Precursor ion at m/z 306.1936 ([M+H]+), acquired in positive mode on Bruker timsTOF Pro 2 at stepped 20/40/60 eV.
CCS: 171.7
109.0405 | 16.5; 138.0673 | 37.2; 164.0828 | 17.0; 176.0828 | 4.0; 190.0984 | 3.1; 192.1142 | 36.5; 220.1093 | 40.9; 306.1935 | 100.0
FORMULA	C15H23N5O2
FRAGMENTS	220.1093 C11H14N3O2+, 192.1142 C10H14N3O+, 138.0673 C6H8N3O+
SMILES	COc1ccnc(N2CCC(C(=O)N3CCC(N)C3)CC2)n1
